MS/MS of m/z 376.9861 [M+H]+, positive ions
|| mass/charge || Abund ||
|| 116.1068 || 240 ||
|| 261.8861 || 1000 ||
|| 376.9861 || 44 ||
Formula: C13H18Br2N2O
Fragments: 261.8861 C7H6Br2N+, 116.1068 C6H14NO+
Smiles: C1CC(O)CCC1NCc1cc(Br)cc(Br)c1N
Instrument: Orbitrap ID-X
Collision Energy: NCE 20%
